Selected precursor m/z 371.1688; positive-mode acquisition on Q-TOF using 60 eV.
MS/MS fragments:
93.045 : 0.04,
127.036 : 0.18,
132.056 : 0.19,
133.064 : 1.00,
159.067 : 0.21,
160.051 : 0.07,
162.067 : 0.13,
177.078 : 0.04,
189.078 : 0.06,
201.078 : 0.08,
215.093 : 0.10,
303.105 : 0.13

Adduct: [M+H]+
Formula: C20H20F2N4O
Smiles: Cn1cnc2cc(C(=O)N(Cc3cc(F)ccc3F)C3CCCC3)cnc21
